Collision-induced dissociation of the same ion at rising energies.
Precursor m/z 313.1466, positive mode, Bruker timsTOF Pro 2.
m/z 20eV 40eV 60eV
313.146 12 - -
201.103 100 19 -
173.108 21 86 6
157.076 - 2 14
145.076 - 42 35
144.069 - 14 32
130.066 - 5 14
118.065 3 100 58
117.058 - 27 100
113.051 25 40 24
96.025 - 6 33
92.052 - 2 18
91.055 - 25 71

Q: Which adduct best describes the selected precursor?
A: [M+H]+
Q: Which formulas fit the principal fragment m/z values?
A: 201.103 C12H13N2O+, 173.108 C11H13N2+, 157.076 C10H9N2+, 145.076 C9H9N2+, 130.066 C9H8N+, 118.065 C8H8N+, 113.051 C5H6FN2+, 96.025 C5H3FN+
Q: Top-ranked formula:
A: C17H17FN4O
Q: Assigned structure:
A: O=C1CC(Nc2ncccc2F)C(c2cccnc2)N1C1CC1
Q: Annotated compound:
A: (4R,5S)-1-cyclopropyl-4-[(3-fluoropyridin-2-yl)amino]-5-(pyridin-3-yl)pyrrolidin-2-one
